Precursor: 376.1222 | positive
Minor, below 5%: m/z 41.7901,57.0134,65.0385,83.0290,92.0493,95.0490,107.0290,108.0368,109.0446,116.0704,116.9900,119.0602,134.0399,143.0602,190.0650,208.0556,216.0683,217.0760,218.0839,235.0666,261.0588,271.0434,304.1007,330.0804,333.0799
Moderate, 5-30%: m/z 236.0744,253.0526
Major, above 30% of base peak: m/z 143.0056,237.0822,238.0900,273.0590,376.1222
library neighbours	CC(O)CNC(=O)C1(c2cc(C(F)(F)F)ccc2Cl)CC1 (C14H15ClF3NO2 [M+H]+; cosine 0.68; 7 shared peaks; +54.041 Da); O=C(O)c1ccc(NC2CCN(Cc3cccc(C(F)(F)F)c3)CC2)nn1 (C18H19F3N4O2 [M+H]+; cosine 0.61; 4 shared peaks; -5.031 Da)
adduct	[M+H]+
formula	C19H19ClFN3O2
fragments	273.0590 C15H11ClFN2+; 238.0900 C15H11FN2+; 237.0822 C15H10FN2+; 236.0744 C15H9FN2+; 143.0056 C7H5ClF+
groups	carbamate; benzene ring; imidazole; aryl fluoride; aryl chloride
smiles	CCOC(=O)N(C)Cc1nc2ccccc2n1Cc1c(F)cccc1Cl
instrument	Orbitrap ID-X, MSn scans merged into one pseudo-MS2
collision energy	merged NCE 20/30/40/60
